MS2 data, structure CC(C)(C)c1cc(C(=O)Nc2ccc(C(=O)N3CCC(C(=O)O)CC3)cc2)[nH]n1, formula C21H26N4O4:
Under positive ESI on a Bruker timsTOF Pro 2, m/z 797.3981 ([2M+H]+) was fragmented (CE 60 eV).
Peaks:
270.124 999
399.202 530
249.124 233
151.087 136
CCS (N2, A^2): 292.2
